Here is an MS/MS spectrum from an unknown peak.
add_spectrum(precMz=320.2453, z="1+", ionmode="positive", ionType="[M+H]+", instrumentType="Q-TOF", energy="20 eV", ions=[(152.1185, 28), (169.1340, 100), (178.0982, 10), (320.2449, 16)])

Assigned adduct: [M+H]+. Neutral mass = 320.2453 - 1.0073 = 319.2380 Da.
Entry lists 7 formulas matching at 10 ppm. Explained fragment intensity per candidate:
C14H30FN5O2 -1.0 ppm, 80%
C17H29N5O +2.5 ppm, 100%
C15H34N3O2P -2.6 ppm, 72%
Since C17H29N5O explains more fragment intensity than any rival, it was chosen (+2.5 ppm, RDBE 6).
Reading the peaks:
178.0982 C9H12N3O+, loss of C8H18N2
169.1340 C9H17N2O+, loss of C8H13N3
152.1185 C8H14N3+, loss of C9H16N2O
Substructures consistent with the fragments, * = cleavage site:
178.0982 *C(=O)NCc1cccc(N(C)C)n1
169.1340 *C(=O)NCC1CCCN(CC)C1
152.1185 *NCc1cccc(N(C)C)n1
Structure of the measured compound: 1-{[6-(dimethylamino)pyridin-2-yl]methyl}-3-[(1-ethylpiperidin-3-yl)methyl]urea, C17H29N5O, CCN1CCCC(CNC(=O)NCc2cccc(N(C)C)n2)C1.
